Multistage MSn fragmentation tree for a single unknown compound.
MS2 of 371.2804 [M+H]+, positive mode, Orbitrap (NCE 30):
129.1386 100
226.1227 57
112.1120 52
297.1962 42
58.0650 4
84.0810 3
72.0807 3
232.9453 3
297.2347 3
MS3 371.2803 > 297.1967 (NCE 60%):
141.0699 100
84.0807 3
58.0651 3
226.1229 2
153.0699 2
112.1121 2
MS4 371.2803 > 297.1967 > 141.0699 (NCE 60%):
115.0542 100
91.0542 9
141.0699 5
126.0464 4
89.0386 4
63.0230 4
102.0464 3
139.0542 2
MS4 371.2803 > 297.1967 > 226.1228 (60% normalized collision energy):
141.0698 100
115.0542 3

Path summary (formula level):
C22H35N4O+ -(C3H10N2)-> C19H25N2O+ -(C8H16N2O)-> C11H9+
C22H35N4O+ -(C3H10N2)-> C19H25N2O+ -(C4H9N)-> C15H16NO+
FORMULA: C22H34N4O
NAME: Naspm
SMILES: C(CCNCCCNC(=O)Cc1cccc2ccccc12)CNCCCN
